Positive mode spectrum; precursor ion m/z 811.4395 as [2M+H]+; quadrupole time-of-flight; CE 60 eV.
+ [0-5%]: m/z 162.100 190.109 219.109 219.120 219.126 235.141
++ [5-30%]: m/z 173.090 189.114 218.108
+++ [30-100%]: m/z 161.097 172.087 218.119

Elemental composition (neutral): C23H27N5O2. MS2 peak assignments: 218.119 C13H16NO2+, 189.114 C10H13N4+, 172.087 C10H10N3+, 161.097 C11H13O+. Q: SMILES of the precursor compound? CC(NC(=O)CNC(=O)c1ccc(C(C)(C)C)cc1)c1ccc(-n2cncn2)cc1.
